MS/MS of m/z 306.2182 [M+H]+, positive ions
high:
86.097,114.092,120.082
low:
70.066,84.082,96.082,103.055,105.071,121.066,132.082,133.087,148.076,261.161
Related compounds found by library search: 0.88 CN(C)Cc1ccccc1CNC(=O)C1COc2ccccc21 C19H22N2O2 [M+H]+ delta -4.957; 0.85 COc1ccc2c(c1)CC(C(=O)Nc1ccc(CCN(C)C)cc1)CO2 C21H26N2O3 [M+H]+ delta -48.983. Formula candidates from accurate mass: C10H27N9S (-0.3 ppm), C17H27N3O2 (+2.0 ppm), C16H32ClNO2 (-4.0 ppm), C10H24FN9O (+7.0 ppm); 10 CHNOPSFCl formulas within 10 ppm. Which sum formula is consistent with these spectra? C17H27N3O2. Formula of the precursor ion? C17H28N3O2+. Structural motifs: amide, tertiary amine, benzene ring, morpholine. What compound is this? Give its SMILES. CC1CN(C)CC(C(=O)Nc2ccc(CCN(C)C)cc2)O1. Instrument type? Bruker timsTOF Pro 2. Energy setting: 40 eV. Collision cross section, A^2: 186.1.
